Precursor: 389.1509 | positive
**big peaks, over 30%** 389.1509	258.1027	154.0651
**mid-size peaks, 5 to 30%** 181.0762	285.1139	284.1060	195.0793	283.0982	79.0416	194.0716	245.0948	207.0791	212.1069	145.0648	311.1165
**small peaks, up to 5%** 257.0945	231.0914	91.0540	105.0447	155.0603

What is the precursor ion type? [M+H]+. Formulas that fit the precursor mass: C24H16N6 (-0.1 ppm), C8H21F5N8O2S (+2.0 ppm), C19H26ClFO5 (-4.3 ppm); 65 CHNOPSFCl formulas within 5 ppm. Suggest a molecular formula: C24H16N6. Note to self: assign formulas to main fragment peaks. 311.1165 C19H13N5+, 195.0793 C12H9N3+, 194.0716 C12H8N3+, 79.0416 C5H5N+. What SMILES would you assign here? c1cc(-c2nc3ccc(-c4ccc5nc(-c6ccncc6)[nH]c5c4)cc3[nH]2)ccn1. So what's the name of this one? Ridinilazole. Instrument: Orbitrap ID-X. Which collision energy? merged NCE 20/60/75.
